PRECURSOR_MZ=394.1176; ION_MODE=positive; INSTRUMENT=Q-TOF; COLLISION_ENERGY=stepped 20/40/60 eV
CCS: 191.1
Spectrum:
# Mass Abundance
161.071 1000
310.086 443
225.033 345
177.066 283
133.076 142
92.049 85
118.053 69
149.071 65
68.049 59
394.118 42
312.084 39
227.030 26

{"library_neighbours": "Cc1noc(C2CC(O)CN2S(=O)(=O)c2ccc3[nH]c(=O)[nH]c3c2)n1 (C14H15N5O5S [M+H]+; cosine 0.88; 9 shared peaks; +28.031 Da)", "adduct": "[M+H]+", "formula": "C16H19N5O5S", "smiles": "Cc1noc(C2CC(O)CN2S(=O)(=O)c2ccc3c(c2)n(C)c(=O)n3C)n1"}
